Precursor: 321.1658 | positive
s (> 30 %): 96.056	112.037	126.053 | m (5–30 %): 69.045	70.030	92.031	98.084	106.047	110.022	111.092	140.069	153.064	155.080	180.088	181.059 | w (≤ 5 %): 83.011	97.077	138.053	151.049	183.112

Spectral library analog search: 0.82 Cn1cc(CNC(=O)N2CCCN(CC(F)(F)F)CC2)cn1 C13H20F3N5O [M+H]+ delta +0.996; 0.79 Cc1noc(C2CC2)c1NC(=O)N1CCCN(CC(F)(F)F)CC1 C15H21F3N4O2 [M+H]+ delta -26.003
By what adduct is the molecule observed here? [M+H]+
Give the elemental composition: C12H19F3N6O
For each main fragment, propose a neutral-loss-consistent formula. 181.059 C6H8F3N2O+; 140.069 C5H9F3N+; 126.053 C4H7F3N+; 112.037 C3H5F3N+; 106.047 C4H6F2N+; 98.084 C5H10N2+; 92.031 C3H4F2N+; 69.045 C3H5N2+
Annotated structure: c1nc(CNC(=O)N2CCCN(CC(F)(F)F)CC2)nn1C
Instrument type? Bruker timsTOF Pro 2
Collision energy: 60 eV
